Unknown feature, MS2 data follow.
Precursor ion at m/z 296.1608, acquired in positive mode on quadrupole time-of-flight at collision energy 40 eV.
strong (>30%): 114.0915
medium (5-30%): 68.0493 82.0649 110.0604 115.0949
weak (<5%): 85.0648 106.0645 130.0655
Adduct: [M+H]+
Formula: C14H21N3O4
Smiles: COCC1(C(N)=O)CCCN1C(=O)Cc1c(C)noc1C
